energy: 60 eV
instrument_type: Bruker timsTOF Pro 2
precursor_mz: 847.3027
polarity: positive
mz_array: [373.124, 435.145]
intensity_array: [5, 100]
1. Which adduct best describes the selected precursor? [2M+Na]+
2. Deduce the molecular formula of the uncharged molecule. C23H25ClN2O3
